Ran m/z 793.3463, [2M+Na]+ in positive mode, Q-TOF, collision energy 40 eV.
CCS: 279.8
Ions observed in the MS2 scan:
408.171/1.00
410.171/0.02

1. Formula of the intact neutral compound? C24H23N3O2
